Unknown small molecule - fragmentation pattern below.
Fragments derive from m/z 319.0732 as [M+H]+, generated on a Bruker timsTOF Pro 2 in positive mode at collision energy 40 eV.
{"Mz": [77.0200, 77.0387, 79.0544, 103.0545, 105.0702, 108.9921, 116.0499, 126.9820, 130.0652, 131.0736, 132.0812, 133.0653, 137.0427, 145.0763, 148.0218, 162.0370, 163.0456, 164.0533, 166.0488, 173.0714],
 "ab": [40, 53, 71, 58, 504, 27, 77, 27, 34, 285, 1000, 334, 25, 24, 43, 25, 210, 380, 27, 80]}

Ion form [M+H]+; neutral M computed as 319.0732 - 1.0073 = 318.0659.
Elemental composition C13H13F3N2O2S (+3.0 ppm, RDBE 7), picked from 82 formulas within 10 ppm.
Diagnostic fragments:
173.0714 C10H9N2O+, loss of C3H5F3OS
105.0702 C8H9+, loss of C5H5F3N2O2S
103.0545 C8H7+, loss of C5H7F3N2O2S
77.0387 C6H5+, loss of C7H9F3N2O2S; phenyl
77.0200 C3H3F2+, loss of C10H11FN2O2S
Cleaved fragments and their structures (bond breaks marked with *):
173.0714 *c1nnc(-c2ccc(C)c(C)c2)o1
105.0702 *c1ccc(C)c(C)c1
103.0545 *c1ccc(C)c(C)c1
Our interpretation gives 3-{[5-(3,4-dimethylphenyl)-1,3,4-oxadiazol-2-yl]sulfanyl}-1,1,1-trifluoropropan-2-ol (C13H13F3N2O2S): Cc1ccc(-c2nnc(SCC(O)C(F)(F)F)o2)cc1C
